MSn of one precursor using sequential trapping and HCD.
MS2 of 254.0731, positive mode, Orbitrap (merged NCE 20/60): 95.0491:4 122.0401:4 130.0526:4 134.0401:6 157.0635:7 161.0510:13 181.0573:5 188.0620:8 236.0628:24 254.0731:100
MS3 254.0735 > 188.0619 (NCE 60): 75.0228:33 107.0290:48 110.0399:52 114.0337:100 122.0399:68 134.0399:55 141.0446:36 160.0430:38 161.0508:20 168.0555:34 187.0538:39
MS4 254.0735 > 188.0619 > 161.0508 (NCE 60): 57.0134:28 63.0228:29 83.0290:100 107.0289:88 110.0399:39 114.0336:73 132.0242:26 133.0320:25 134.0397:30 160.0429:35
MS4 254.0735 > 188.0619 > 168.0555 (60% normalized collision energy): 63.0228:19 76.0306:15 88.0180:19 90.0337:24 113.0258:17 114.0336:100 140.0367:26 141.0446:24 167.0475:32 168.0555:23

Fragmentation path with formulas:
C11H10F2N3O2+ -(CH3FO2)-> C10H7FN3+ -(CHN)-> C9H6FN2+
C11H10F2N3O2+ -(CH3FO2)-> C10H7FN3+ -(FH)-> C10H6N3+
So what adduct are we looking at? [M+H]+. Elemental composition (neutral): C11H9F2N3O2. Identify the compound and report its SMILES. O=C(O)c1cnn2c(C(F)F)cc(C3CC3)nc12.
